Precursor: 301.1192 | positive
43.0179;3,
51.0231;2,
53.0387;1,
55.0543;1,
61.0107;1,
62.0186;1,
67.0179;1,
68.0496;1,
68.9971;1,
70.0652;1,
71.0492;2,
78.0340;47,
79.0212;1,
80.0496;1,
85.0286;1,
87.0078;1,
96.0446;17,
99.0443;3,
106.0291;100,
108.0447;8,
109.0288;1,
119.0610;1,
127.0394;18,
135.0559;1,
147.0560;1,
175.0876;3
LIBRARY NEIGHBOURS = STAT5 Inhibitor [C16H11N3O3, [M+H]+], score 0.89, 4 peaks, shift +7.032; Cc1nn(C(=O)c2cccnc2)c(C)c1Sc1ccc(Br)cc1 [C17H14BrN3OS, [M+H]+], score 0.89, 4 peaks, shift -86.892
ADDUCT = [M+H]+
FORMULA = C16H16N2O4
RDBE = 10
SMILES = Cc1cc(OC2CCN(C(=O)c3cccnc3)C2)cc(=O)o1
INSTRUMENT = Orbitrap ID-X
COLLISION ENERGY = NCE 60%
